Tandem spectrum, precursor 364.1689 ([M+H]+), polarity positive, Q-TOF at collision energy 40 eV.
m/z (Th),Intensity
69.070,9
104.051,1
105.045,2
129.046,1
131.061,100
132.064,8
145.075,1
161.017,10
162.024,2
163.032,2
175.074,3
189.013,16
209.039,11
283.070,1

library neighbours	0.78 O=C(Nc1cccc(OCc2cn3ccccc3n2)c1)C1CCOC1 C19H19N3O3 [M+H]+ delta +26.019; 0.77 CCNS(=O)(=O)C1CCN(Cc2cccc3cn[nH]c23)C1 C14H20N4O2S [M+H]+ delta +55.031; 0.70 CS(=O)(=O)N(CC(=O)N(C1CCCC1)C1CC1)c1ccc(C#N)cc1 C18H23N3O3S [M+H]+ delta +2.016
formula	C18H25N3O3S
smiles	CS(=O)(=O)N(CC(=O)NC1CCCCCCC1)c1cccc(C#N)c1
